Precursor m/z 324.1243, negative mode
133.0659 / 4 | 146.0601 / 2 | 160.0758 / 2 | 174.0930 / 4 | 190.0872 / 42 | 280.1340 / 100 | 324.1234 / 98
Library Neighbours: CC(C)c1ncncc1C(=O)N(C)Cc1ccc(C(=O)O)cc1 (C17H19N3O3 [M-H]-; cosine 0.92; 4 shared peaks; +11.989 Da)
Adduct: [M-H]-
Formula: C19H19NO4
Precursor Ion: C19H18NO4-
Neutral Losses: CO2 (carbon dioxide) to 280.1340
Smiles: CN(Cc1ccc(C(=O)O)cc1)C(=O)C1COc2ccccc2C1
Instrument: Bruker timsTOF Pro 2
Collision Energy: 20 eV
Ccs: 201.9
